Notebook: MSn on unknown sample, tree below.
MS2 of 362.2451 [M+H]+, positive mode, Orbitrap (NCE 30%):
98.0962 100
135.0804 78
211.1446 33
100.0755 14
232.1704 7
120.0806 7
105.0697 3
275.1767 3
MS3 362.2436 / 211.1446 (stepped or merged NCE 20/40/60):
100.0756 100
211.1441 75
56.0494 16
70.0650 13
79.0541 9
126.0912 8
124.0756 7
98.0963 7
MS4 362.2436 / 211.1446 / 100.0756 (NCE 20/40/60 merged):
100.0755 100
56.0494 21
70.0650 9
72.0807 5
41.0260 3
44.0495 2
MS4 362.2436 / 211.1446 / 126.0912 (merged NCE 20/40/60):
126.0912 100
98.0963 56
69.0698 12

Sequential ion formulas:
C20H32N3O3+, minus C9H13NO gives C11H19N2O2+, minus C6H9NO gives C5H10NO+
C20H32N3O3+, minus C9H13NO gives C11H19N2O2+, minus C4H7NO gives C7H12NO+
FORMULA: C20H31N3O3
SMILES: COCc1ccc(CNC(=O)N2CCC(CN3CCOCC3)CC2)cc1
